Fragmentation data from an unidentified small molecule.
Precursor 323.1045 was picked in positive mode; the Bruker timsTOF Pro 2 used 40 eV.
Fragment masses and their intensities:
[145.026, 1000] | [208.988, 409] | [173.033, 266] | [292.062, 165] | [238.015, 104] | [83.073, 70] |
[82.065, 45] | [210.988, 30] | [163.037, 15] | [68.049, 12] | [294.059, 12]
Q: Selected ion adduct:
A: [M+H]+
Q: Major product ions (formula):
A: 292.062 C12H13F3NO2S+; 238.015 C8H7F3NO2S+; 208.988 C7H4F3O2S+; 145.026 C7H4F3+; 83.073 C5H9N+; 82.065 C5H8N+
Q: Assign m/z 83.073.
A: C5H9N+
Q: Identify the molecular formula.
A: C13H17F3N2O2S
Q: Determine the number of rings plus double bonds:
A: 5
Q: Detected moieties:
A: secondary amine; sulfonamide; benzene ring; piperidine; trifluoromethyl
Q: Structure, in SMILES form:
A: CNC1CCCN(S(=O)(=O)c2cccc(C(F)(F)F)c2)C1
